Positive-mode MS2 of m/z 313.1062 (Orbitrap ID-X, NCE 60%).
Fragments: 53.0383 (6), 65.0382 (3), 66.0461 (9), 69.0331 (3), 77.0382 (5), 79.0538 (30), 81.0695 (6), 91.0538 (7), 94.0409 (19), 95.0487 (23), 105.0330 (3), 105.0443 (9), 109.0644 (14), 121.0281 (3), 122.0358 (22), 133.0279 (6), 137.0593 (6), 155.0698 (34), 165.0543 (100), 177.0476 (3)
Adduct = [M+H]+
Formula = C18H16O5
Rdbe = 11
Groups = lactone; ketone; methoxy; benzene ring
Smiles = O1C(=O)c2ccccc2C1CC(=O)c1ccc(OC)c(OC)c1
